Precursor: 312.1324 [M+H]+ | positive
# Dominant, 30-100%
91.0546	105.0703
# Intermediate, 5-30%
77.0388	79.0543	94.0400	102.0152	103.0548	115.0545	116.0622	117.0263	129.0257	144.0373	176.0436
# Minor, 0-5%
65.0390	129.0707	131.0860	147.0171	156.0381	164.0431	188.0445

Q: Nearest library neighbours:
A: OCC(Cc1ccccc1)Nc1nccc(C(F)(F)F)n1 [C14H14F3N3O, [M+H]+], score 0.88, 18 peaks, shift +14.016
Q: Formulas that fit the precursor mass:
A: C15H16F3N3O (+1.9 ppm), C9H21N5O5S (-3.9 ppm), C9H18F5N3O3 (-5.5 ppm), C18H15F2N3 (+5.5 ppm); 36 CHNOPSFCl formulas within 10 ppm
Q: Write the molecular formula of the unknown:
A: C15H16F3N3O
Q: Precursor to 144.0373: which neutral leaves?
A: C10H13FO
Q: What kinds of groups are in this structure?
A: alcohol, benzene ring, pyrimidine, trifluoromethyl
Q: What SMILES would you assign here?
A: CC(c1ccccc1)C(CO)Nc1nccc(C(F)(F)F)n1
Q: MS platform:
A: Bruker timsTOF Pro 2
Q: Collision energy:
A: 60 eV
Q: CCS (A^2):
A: 166.4
